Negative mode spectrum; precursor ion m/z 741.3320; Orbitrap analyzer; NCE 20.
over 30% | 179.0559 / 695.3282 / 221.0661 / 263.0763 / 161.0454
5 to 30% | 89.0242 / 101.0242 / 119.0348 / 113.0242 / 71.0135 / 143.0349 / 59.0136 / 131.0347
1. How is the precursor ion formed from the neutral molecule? [M+HCOO]-
2. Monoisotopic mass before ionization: 696.3357
3. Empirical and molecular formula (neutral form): C35H52O14
4. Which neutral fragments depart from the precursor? CH2O2 (formic acid from the adduct) to 695.3282
5. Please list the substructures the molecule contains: lactone; alcohol; glycoside; steroid-type tetracycle
6. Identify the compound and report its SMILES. CC12CCC(OC3OC(CO)C(O)C(OC4OC(CO)C(O)C(O)C4O)C3O)CC1=CCC1C2CCC2(C)C(=C3COC(=O)C3)CCC12O
